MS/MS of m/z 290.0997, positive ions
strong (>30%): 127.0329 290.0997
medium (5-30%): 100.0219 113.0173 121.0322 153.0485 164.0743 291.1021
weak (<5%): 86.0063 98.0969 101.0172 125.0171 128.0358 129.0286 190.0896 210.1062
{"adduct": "[M+H]+", "candidate_formulas": "C11H19N3O2S2 (+1.9 ppm), C6H14F3N7OS (-2.9 ppm), C6H20ClN7S2 (+4.9 ppm), C13H20ClNO2S (+7.3 ppm), C19H12FNO (+7.4 ppm); 37 CHNOPSFCl formulas within 10 ppm", "formula": "C11H19N3O2S2", "fragments": "164.0743 C6H14NO2S+, 153.0485 C7H9N2S+, 127.0329 C5H7N2S+, 121.0322 C4H9O2S+, 113.0173 C4H5N2S+", "groups": "sulfone, tertiary amine, piperazine, thiazole", "smiles": "C1CN(c2nccs2)CCN1CCCS(C)(=O)=O", "instrument": "Bruker timsTOF Pro 2", "collision_energy": "stepped 20/40/60 eV", "ccs": "161.4"}
